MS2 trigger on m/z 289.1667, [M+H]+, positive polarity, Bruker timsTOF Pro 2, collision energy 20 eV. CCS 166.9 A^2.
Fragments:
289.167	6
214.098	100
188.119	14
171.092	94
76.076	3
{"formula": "C15H20N4O2", "smiles": "N(CC(C)O)C(=O)NCc1ccccc1-n1ccc(C)n1"}
